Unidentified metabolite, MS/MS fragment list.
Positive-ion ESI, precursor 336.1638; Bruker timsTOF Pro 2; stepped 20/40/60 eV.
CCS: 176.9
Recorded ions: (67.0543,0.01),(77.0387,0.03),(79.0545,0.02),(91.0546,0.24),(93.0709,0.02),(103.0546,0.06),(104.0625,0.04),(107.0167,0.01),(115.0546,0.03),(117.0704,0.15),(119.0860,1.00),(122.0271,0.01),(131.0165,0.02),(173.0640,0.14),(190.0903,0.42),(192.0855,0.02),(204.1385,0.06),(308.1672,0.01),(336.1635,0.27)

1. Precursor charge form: [M+H]+
2. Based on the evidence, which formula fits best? C18H25NO3S
3. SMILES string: CCc1ccccc1CC(=O)N1CCCS(=O)(=O)CC1C1CC1
